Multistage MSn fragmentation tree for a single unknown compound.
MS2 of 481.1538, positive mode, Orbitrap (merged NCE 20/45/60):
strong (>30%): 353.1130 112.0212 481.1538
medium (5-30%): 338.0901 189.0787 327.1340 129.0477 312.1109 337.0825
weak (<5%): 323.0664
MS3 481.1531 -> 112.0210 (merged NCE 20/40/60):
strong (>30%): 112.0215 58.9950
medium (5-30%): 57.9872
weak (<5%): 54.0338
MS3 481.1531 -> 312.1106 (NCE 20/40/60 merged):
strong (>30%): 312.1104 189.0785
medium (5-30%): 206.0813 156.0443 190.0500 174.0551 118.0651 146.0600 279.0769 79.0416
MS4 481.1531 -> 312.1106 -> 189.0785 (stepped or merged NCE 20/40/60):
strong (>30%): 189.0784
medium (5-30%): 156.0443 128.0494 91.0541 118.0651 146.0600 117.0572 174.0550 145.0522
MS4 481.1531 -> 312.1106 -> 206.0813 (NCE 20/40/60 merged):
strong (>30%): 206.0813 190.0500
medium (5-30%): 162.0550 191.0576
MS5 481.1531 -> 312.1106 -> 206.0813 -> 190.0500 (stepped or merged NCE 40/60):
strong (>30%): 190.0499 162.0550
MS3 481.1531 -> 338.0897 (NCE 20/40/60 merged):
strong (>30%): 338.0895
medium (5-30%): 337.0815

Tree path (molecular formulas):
C24H25N4O5S+ -(C19H19N3O5)-> C5H6NS+
C24H25N4O5S+ -(C7H9N2OS)-> C17H16N2O4+ -(C6H5NO2)-> C11H11NO2+
C24H25N4O5S+ -(C7H9N2OS)-> C17H16N2O4+ -(C6H4NO)-> C11H12NO3+ -(CH4)-> C10H8NO3+
C24H25N4O5S+ -(C6H11N2S)-> C18H14N2O5+
Fragmented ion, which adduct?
[M+H]+
Which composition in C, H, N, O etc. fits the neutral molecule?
C24H24N4O5S
Top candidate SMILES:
COc1cc(Oc2ccnc3cc(OC)c(OC)cc23)ccc1NC(=O)NC(C)c1nccs1
